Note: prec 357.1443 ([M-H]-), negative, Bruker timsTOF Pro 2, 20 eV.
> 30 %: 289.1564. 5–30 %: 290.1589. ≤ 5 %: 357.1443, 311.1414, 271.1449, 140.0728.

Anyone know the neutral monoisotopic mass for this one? 358.1529
Q: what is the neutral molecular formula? C19H22N2O5
Which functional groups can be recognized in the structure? amide, lactam, methoxy, benzene ring, furan
Inferred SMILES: COc1cccc2cc(C(=O)NC3CCN(C4CCOCC4)C3=O)oc12
